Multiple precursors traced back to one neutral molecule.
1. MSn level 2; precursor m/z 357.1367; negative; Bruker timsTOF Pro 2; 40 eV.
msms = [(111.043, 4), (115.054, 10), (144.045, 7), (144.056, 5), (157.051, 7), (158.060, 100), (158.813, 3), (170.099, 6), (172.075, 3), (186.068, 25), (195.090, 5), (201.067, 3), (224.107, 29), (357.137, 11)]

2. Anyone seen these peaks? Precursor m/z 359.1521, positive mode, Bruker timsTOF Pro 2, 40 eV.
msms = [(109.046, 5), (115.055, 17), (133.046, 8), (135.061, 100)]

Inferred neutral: 358.1440 from 357.1367 as [M-H]-, 358.1448 from 359.1521 as [M+H]+
Assigned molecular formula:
C18H19FN4O3
Give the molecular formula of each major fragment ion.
from the [M-H]- precursor, 224.107 C15H14NO-, 158.060 C10H8NO-, 157.051 C8H5N4-, 144.045 C9H6NO-, 115.054 C9H7-
Q: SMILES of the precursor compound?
Nc1nnc(C23COCC2CN(C(=O)C2(c4ccccc4F)CC2)C3)o1
